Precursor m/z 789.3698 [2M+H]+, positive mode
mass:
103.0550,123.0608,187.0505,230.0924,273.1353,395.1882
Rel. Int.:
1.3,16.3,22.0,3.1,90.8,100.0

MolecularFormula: C22H23FN4O2. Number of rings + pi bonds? 13. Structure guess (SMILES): Cc1nnc(-c2cccc(C(=O)N3CCN(C(C)c4cccc(F)c4)CC3)c2)o1. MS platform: Bruker timsTOF Pro 2. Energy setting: 20/40/60 eV combined. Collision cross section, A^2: 283.2.
